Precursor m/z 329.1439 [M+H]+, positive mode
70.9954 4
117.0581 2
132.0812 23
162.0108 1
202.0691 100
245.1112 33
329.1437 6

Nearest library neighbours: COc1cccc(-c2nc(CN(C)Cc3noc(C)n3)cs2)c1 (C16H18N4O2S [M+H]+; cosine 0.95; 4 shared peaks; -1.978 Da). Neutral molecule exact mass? 328.1358. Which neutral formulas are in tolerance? C13H23ClF2N2O3 (+0.3 ppm), C9H22ClFN8S (+1.7 ppm), C17H20N4OS (+2.6 ppm), C14H24N4OS2 (-7.7 ppm); 50 CHNOPSFCl formulas within 10 ppm. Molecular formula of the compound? C17H20N4OS. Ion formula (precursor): C17H21N4OS+. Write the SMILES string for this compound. CCc1ccc(-c2nc(CN(C)Cc3noc(C)n3)cs2)cc1. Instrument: Bruker timsTOF Pro 2. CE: 20/40/60 eV combined. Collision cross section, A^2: 178.4.
